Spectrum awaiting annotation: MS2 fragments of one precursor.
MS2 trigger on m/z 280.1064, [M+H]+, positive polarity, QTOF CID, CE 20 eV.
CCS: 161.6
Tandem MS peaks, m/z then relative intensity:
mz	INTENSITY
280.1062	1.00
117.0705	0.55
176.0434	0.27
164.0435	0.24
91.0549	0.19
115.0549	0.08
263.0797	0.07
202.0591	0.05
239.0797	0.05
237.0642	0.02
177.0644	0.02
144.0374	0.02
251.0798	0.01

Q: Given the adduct [M+H]+, what is the neutral mass? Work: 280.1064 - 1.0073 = 279.0991 Da.
Mass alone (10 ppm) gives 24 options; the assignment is C14H12F3N3, error +2.8 ppm, RDBE 9.
The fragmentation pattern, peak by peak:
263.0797 C14H10F3N2+, loss of ammonia (H3N)
202.0591 C8H7F3N3+, loss of benzene (C6H6)
176.0434 C6H5F3N3+, loss of C8H8
164.0435 C5H5F3N3+, loss of C9H8
117.0705 C9H9+, loss of C5H4F3N3
115.0549 C9H7+, loss of C5H6F3N3
91.0549 C7H7+, loss of C7H6F3N3; benzyl/tropylium
Explained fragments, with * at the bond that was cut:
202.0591 *C1CC1Nc1nccc(C(F)(F)F)n1
176.0434 *C(*)Nc1nccc(C(F)(F)F)n1
164.0435 *Nc1nccc(C(F)(F)F)n1
117.0705 *C1CC1c1ccccc1
ID: FC(F)(F)c1ccnc(NC2CC2c2ccccc2)n1  FORMULA: C14H12F3N3
WARNING: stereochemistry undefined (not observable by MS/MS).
